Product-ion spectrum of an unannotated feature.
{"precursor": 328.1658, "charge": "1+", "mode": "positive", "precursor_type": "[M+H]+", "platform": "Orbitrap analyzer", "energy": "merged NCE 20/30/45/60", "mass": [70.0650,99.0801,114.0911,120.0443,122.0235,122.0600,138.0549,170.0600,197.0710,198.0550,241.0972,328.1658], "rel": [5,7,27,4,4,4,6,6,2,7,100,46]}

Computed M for [M+H]+: 328.1658 - 1.0073 = 327.1585
5 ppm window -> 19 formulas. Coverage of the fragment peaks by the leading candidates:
C10H23ClFN7O2 -0.2 ppm, 90%
C18H21N3O3 +0.7 ppm, 100%
C11H21N9OS -1.4 ppm, 90%
C13H22ClN7O +3.3 ppm, 90%
C12H22N7O2P +3.9 ppm, 92%
Of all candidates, C18H21N3O3 explains the product ions best (+0.7 ppm, RDBE 10).
How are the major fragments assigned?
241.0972 C14H13N2O2+, loss of morpholine (C4H9NO)
198.0550 C12H8NO2+, loss of C6H14N2O
138.0549 C7H8NO2+, loss of C11H14N2O
114.0911 C6H12NO+, loss of C12H10N2O2
99.0801 C6H11O+, loss of C12H11N3O2
Fragmentation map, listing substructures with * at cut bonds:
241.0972 *CCn1cc(C(=O)Nc2ccccc2)ccc1=O
138.0549 *Cn1cc(C(*)=O)ccc1=O
114.0911 *CCN1CCOCC1
Thus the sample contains 1-[2-(MORPHOLIN-4-YL)ETHYL]-6-OXO-N-PHENYL-1,6-DIHYDROPYRIDINE-3-CARBOXAMIDE (C18H21N3O3), drawn as O=C(Nc1ccccc1)c1ccc(=O)n(CCN2CCOCC2)c1.
